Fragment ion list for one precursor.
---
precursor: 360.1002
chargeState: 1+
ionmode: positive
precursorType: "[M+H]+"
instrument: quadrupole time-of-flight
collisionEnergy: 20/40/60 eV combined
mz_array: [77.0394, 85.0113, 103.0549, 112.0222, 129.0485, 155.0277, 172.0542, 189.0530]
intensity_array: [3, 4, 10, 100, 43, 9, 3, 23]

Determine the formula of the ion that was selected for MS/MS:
C15H17F3N3O2S+
To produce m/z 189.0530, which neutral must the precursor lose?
C6H9N3OS
Determine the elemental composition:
C15H16F3N3O2S
Notes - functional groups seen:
urea, benzene ring, thiazole, trifluoromethyl
Structure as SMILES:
Cc1cnc(CNC(=O)NC(C)c2ccc(OC(F)(F)F)cc2)s1
